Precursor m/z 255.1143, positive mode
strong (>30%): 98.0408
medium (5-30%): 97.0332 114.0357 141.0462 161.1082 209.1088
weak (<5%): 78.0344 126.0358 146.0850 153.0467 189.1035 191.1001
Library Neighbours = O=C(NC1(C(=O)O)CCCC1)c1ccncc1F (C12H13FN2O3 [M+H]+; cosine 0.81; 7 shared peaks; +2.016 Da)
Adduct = [M+H]+
Neutral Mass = 254.1067
Candidate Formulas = C12H15FN2O3 (+1.4 ppm), C6H16FN6O2P (+5.5 ppm), C10H15ClN6 (+9.3 ppm); 20 CHNOPSFCl formulas within 10 ppm
Formula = C12H15FN2O3
Rdbe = 6
Groups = carboxylic acid, amide, pyridine, aryl fluoride
Smiles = CCC(C)C(NC(=O)c1ccncc1F)C(=O)O
Name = (2S,3S)-2-[(3-fluoropyridin-4-yl)formamido]-3-methylpentanoic acid
Instrument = Bruker timsTOF Pro 2
Collision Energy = 40 eV
Ccs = 163.2
